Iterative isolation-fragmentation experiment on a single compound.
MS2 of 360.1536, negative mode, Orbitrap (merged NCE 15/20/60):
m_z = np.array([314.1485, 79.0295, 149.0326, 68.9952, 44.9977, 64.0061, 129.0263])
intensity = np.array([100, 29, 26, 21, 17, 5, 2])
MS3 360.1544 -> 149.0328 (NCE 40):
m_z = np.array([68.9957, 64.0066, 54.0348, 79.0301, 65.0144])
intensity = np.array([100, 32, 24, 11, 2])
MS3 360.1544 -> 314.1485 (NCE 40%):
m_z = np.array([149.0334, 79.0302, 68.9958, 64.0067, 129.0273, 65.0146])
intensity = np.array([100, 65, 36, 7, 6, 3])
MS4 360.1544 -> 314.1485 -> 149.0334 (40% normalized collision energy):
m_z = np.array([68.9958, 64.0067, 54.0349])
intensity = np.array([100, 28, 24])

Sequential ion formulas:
C16H21F3N3O3- -(C11H17NO3)-> C5H4F3N2-
C16H21F3N3O3- -(CH2O2)-> C15H19F3N3O- -(C10H15NO)-> C5H4F3N2-
1. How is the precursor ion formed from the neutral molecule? [M+HCOO]-
2. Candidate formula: C15H20F3N3O
3. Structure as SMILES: CC(NC(=O)c1cc(C(F)(F)F)nn1C)C1CC2CCC1C2
